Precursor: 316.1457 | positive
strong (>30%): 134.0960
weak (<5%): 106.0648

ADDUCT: [M+H]+
FORMULA: C17H18FN3O2
SMILES: CCN(CC(=O)Nc1ccc(F)c(C(N)=O)c1)c1ccccc1
INSTRUMENT: Orbitrap ID-X
COLLISION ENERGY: 30% (normalized)
